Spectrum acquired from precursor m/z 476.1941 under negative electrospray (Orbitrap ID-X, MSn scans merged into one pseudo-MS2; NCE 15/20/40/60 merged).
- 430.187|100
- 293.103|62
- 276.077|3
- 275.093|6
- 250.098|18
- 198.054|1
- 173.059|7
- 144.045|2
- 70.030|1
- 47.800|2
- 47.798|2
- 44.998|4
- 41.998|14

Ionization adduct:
[M+HCOO]-
Which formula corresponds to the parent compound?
C24H25N5O3
Q: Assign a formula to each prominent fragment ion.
430.187 C24H24N5O3-; 293.103 C16H13N4O2-; 250.098 C15H12N3O-
Which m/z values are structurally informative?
41.998 = cyanate
What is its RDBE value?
15
Best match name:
Btk inhibitor 2
Identify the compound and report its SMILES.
C=CC(=O)N1CCCC(n2nc(-c3ccc(Oc4ccccc4)cc3)c(C(N)=O)c2N)C1
